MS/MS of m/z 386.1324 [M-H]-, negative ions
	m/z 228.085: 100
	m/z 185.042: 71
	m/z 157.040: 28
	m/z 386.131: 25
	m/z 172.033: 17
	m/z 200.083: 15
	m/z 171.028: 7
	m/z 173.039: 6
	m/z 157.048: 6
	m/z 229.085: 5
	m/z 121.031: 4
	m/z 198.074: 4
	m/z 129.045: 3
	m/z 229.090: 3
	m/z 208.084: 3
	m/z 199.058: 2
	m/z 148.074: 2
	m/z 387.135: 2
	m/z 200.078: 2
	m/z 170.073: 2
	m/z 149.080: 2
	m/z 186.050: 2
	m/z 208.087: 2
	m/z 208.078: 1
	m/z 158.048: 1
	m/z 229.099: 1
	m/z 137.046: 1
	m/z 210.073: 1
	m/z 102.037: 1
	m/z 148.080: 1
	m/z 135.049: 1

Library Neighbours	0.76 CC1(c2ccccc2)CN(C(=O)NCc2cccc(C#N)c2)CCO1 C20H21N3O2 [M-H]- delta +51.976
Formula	C20H19F2N3O3
Precursor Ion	C20H18F2N3O3-
Smiles	N#Cc1cccc(CNC(=O)N2CCOC(c3cccc(OC(F)F)c3)C2)c1
Instrument	Bruker timsTOF Pro 2
Collision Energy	20 eV
Ccs	191.5
